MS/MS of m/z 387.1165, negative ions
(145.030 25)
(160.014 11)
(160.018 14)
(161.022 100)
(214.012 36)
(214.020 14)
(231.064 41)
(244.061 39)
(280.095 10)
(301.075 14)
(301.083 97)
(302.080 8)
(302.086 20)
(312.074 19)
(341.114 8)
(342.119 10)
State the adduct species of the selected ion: [M+HCOO]-
Candidate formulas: C19H16F2N2O2 (+0.9 ppm), C21H20ClFO (-1.1 ppm), C16H17F3N2O3 (-2.4 ppm), C14H22F3O4P (-7.3 ppm), C10H18N10S2 (+7.5 ppm); 78 CHNOPSFCl formulas within 10 ppm
Molecular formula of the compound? C16H17F3N2O3
MS2 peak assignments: 312.074 C14H11F3N2O3-; 231.064 C11H10F3O2-; 214.012 C9H3F3NO2-; 161.022 C7H4F3O-; 160.014 C7H3F3O-
Structure, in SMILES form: C=CCOc1ccc(C(F)(F)F)cc1C(=O)NC1CCC(=O)NC1
Which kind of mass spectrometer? Bruker timsTOF Pro 2
Energy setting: 40 eV
Collision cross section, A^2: 183.6
